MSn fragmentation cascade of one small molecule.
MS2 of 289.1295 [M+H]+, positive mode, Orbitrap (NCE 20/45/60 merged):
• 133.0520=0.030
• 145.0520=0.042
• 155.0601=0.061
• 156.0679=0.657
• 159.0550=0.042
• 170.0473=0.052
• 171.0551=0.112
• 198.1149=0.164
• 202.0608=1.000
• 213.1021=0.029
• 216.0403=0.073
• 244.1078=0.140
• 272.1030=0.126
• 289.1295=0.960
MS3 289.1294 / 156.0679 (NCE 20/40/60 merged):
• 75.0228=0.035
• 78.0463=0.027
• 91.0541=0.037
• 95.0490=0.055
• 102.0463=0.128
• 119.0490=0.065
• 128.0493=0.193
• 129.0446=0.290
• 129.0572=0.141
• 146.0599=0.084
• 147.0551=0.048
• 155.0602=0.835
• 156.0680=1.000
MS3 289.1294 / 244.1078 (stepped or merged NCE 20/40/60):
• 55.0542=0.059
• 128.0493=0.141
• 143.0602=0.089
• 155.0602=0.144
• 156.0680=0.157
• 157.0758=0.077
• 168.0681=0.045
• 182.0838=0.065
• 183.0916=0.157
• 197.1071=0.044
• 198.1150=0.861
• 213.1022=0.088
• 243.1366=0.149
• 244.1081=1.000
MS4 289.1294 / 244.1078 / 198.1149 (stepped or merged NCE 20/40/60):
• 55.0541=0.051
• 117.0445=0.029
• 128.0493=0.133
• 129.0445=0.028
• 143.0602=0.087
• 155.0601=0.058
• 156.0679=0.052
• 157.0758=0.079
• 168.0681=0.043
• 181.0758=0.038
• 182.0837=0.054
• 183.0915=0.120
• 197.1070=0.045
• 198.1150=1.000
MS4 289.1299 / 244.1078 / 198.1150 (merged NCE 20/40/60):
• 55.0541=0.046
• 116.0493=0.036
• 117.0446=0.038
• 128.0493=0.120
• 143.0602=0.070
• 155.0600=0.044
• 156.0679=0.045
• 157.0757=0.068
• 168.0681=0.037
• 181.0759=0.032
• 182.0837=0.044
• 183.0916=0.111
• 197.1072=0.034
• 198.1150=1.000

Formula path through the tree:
C14H17N4O3+, minus C4H9N2O3 gives C10H8N2+
C14H17N4O3+, minus CH3NO gives C13H14N3O2+, minus NO2 gives C13H14N2+
C14H17N4O3+, minus CH3NO gives C13H14N3O2+, minus NO2 gives C13H14N2+
{"formula": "C14H16N4O3", "smiles": "CC(C)(CNc1ccnc2c([N+](=O)[O-])cccc12)C(N)=O"}
